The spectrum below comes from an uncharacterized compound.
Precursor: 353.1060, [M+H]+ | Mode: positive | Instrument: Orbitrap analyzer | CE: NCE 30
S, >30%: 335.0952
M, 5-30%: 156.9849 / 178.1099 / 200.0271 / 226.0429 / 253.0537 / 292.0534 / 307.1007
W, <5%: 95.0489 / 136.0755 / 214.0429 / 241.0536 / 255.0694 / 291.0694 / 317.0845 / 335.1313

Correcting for [M+H]+, the parent compound comes out at 353.1060 - 1.0073 = 352.0987 Da.
Accurate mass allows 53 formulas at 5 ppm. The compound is C17H18ClFN2O3 (-0.8 ppm, 9 rings plus double bonds).
My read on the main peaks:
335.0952 C17H17ClFN2O2+, loss of water (H2O)
292.0534 C15H12ClFNO2+, loss of C2H7NO
253.0537 C12H11ClFN2O+, loss of C5H8O2
226.0429 C11H10ClFNO+, loss of C6H9NO2
200.0271 C9H8ClFNO+, loss of C8H11NO2
178.1099 C10H14N2O+, loss of C7H5ClFO2
156.9849 C7H3ClFO+, loss of C10H16N2O2
In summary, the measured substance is O=C(c1c(F)cccc1Cl)N1CCN(CC(O)c2ccco2)CC1, of composition C17H18ClFN2O3.
